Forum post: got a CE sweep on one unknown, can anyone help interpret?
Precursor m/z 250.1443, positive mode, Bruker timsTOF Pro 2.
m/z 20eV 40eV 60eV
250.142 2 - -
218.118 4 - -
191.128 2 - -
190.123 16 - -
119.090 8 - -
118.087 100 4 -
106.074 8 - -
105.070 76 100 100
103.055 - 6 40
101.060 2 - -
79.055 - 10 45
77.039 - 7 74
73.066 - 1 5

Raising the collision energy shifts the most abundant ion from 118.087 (C5H12NO2+) to 105.070 (C8H9+).
Q: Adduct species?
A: [M+H]+
Q: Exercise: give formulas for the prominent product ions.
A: 190.123 C12H16NO+; 118.087 C5H12NO2+; 105.070 C8H9+; 103.055 C8H7+; 79.055 C6H7+; 77.039 C6H5+
Q: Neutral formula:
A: C14H19NO3
Q: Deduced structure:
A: COC(=O)C(C)(C)NC(=O)Cc1ccccc1C
